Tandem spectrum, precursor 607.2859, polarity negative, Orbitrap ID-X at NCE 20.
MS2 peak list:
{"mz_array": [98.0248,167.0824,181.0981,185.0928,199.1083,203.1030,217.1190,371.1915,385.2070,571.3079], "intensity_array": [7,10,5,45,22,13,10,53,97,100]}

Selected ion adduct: [M+Cl]-
Give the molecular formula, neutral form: C25H44N6O9
Tentative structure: O=C1CCC(=O)N(O)CCCCCNC(=O)CCC(=O)N(O)CCCCNC(=O)CCC(=O)N(O)CCCCN1
Molecule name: Desferrioxamine X1
Which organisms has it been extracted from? Streptomyces olivaceus
